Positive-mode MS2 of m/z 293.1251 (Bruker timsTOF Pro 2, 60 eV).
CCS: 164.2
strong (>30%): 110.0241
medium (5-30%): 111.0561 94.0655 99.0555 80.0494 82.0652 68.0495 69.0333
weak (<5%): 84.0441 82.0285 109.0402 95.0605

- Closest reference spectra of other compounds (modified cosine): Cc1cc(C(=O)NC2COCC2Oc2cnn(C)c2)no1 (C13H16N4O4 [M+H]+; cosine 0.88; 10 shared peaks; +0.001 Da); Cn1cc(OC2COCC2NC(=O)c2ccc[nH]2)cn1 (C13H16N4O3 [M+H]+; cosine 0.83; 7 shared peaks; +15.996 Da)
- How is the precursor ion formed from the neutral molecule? [M+H]+
- What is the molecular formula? C13H16N4O4
- Which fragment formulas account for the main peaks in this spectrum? 111.0561 C5H7N2O+, 110.0241 C5H4NO2+, 99.0555 C4H7N2O+, 69.0333 C4H5O+, 68.0495 C4H6N+
- Structural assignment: Cc1conc1C(=O)NC1COCC1Oc1cnn(C)c1
